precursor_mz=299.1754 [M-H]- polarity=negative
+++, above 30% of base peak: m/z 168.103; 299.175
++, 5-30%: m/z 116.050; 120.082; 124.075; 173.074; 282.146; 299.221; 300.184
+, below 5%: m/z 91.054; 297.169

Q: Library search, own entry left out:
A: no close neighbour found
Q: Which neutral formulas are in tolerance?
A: C18H24N2O2 (-3.7 ppm), C10H25FN4O5 (+5.9 ppm), C13H27F3N2S (-6.8 ppm), C13H24N4O4 (+9.7 ppm), C8H25FN8OS (-9.8 ppm); 18 CHNOPSFCl formulas within 10 ppm
Q: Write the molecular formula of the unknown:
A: C18H24N2O2
Q: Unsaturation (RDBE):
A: 8
Q: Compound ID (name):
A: N-[(1R,2R)-1-amino-2,3-dihydro-1H-inden-2-yl]-4-cyclopropyloxane-4-carboxamide
Q: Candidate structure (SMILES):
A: NC1c2ccccc2CC1NC(=O)C1(C2CC2)CCOCC1
Q: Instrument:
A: Bruker timsTOF Pro 2
Q: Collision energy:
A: 40 eV
Q: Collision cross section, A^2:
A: 172.7
